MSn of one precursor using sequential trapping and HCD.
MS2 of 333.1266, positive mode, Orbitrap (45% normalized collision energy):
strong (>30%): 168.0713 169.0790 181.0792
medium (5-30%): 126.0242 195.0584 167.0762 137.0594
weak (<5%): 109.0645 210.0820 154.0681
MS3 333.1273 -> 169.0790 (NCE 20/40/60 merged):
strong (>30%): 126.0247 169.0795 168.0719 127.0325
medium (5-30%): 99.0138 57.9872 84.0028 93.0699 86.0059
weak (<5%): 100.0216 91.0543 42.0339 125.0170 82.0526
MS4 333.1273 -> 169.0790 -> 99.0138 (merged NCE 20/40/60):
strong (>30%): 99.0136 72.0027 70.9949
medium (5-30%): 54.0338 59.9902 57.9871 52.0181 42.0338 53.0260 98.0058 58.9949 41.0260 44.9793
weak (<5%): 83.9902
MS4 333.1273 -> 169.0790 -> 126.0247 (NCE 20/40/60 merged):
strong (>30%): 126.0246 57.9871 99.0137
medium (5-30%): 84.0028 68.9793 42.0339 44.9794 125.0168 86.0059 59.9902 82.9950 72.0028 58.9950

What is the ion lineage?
C17H21N2O3S+ -(C9H8O3)-> C8H13N2S+ -(C4H8N)-> C4H5NS+
C17H21N2O3S+ -(C9H8O3)-> C8H13N2S+ -(C3H7)-> C5H6N2S+
By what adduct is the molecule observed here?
[M+H]+
Top-ranked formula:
C17H20N2O3S
Structural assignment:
COc1ccc(OCC(=O)Nc2nc3c(s2)CC(C)CC3)cc1
